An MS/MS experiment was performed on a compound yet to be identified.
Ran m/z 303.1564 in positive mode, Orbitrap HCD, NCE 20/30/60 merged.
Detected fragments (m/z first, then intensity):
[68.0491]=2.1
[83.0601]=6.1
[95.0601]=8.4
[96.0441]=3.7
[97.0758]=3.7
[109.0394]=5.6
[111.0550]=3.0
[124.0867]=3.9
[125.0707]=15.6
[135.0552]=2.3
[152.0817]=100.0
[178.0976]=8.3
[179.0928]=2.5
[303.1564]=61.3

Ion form [M+H]+; neutral M computed as 303.1564 - 1.0073 = 302.1491.
Filtering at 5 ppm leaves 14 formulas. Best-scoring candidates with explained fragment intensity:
C14H18N6O2 0.0 ppm, 100%
C9H19ClN10 +2.8 ppm, 83%
C8H24Cl2N8 -3.2 ppm, 68%
C11H19FN6O3 -3.8 ppm, 100%
Parsimony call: C14H18N6O2 (0.0 ppm, RDBE 9) beats C11H19FN6O3, which covers the fragments equally but needs more heteroatom kinds.
Going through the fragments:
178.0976 C9H12N3O+, loss of C5H7N3O
152.0817 C7H10N3O+, loss of C7H9N3O
124.0867 C6H10N3+, loss of C8H9N3O2
109.0394 C5H5N2O+, loss of C9H14N4O
83.0601 C4H7N2+, loss of C10H12N4O2
Spectrum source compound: COc1ccnc(N2CCN(c3nccn(C)c3=O)CC2)n1, C14H18N6O2.
